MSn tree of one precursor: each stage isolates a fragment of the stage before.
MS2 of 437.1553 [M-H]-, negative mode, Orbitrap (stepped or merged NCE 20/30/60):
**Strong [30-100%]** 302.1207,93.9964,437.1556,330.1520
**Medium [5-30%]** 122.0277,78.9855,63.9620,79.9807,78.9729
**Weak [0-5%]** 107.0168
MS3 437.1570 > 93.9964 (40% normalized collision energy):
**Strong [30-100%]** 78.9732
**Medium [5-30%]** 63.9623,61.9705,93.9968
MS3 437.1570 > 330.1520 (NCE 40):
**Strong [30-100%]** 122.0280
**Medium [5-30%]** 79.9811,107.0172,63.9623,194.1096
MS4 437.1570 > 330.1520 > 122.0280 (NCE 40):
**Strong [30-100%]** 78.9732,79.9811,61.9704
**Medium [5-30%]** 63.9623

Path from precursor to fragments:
C21H29N2O4S2- -(C20H25NO2S)-> CH4NO2S-
C21H29N2O4S2- -(C2H5NO2S)-> C19H24NO2S- -(C16H16)-> C3H8NO2S-
FORMULA	C21H30N2O4S2
CLASS	Biphenyls and derivatives
SMILES	CC(CNS(=O)(=O)C(C)C)c1ccc(-c2ccc(CCNS(C)(=O)=O)cc2)cc1
NAME	Mibampator
